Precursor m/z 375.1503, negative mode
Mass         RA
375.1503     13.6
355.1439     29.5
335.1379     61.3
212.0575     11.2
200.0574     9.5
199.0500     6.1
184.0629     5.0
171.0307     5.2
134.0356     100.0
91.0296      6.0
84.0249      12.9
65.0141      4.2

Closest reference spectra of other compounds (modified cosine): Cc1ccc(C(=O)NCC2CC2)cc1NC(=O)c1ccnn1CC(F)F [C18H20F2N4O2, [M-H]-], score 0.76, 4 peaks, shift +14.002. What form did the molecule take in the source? [M-H]-. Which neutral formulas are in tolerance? C16H18F2N8O (+1.1 ppm), C17H32Cl2F2S (+1.6 ppm), C14H24N4O8 (-4.9 ppm); 52 CHNOPSFCl formulas within 5 ppm. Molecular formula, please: C16H18F2N8O. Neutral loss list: FH (hydrogen fluoride) to 355.1439. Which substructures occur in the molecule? amide; pyrazole. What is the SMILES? O=C(Nc1cnn(Cc2nnc3n2CCCC3)c1)c1ccnn1CC(F)F. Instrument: Orbitrap ID-X. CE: stepped or merged NCE 15/20/30/60.
